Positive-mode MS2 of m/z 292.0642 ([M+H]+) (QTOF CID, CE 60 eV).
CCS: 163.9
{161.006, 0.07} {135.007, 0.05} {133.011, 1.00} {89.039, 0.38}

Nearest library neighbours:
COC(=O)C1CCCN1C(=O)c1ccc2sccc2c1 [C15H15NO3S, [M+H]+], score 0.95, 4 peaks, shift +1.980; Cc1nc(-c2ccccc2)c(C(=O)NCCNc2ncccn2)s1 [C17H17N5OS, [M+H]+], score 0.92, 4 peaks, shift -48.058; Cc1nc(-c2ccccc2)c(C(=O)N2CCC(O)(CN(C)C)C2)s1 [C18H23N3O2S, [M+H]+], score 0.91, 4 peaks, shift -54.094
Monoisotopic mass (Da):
291.0565
Possible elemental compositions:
C14H13NO4S (+1.4 ppm), C17H10ClN3 (+2.1 ppm), C9H20Cl2NO3P (+3.9 ppm), C9H13F4NO3S (+5.8 ppm), C10H6F5N5 (+8.9 ppm); 47 CHNOPSFCl formulas within 10 ppm
What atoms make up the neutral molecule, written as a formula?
C14H13NO4S
Can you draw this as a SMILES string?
O=C(O)C1COCCN1C(=O)c1ccc2sccc2c1
